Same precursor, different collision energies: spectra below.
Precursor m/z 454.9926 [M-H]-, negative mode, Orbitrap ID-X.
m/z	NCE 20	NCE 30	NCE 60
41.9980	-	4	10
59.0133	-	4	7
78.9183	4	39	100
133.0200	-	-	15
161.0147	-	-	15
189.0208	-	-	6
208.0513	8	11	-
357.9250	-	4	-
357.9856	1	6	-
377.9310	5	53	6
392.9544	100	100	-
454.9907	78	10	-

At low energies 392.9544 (C15H8BrClFN4O-) dominates the spectrum; 78.9183 (Br-) does so at high energies.
Question: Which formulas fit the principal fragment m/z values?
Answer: 392.9544 C15H8BrClFN4O-, 78.9183 Br-
Question: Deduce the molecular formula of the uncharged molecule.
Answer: C17H15BrClFN4O3
Question: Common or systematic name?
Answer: Selumetinib
Question: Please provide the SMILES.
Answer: c1c(Br)ccc(Nc2c(C(=O)NOCCO)cc3c(ncn3C)c2F)c1Cl
